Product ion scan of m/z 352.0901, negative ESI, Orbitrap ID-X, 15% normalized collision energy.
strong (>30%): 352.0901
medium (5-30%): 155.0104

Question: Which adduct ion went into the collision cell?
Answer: [M+Cl]-
Question: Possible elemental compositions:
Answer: C11H22F3N3S2 (-0.1 ppm), C16H16F5N (+1.3 ppm), C16H19N3O2S (+2.8 ppm); 23 CHNOPSFCl formulas within 5 ppm
Question: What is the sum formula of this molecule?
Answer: C16H19N3O2S
